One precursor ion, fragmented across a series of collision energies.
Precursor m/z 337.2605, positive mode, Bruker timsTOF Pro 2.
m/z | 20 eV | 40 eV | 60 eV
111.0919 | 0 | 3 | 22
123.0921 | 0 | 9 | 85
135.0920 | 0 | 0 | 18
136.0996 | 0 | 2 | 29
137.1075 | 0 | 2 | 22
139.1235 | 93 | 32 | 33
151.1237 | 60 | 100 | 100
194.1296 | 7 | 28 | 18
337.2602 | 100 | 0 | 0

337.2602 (C18H33N4O2+) rules the low-energy spectrum, and 151.1237 (C9H15N2+) rules the high-energy one.
What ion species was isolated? [M+H]+. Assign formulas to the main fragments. 194.1296 C10H16N3O+; 151.1237 C9H15N2+; 139.1235 C8H15N2+; 137.1075 C8H13N2+; 136.0996 C8H12N2+; 135.0920 C8H11N2+; 123.0921 C7H11N2+; 111.0919 C6H11N2+. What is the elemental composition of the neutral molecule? C18H32N4O2. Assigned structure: CCc1nn(C)c(CC)c1CNC(=O)NC1C(C)C(OC)C1(C)C.
